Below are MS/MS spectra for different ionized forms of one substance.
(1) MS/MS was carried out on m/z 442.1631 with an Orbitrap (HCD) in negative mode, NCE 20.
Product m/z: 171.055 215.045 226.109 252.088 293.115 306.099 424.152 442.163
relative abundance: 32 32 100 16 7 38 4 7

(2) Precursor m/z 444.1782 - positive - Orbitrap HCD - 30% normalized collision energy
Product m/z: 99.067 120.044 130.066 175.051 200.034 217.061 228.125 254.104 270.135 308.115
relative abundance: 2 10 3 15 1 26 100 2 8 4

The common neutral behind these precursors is 443.1704 from 442.1631 as [M-H]-; 443.1709 from 444.1782 as [M+H]+.
Which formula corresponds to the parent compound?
C23H21N7O3
Write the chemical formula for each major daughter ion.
from the [M+H]+ precursor, 270.135 C14H16N5O+; 228.125 C12H14N5+; 217.061 C11H9N2O3+; 175.051 C9H7N2O2+; 120.044 C7H6NO+
Structure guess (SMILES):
O=C(CC1NC(=O)c2ccccc2NC1=O)Nc1n[nH]c(CCc2c[nH]c3ccccc23)n1
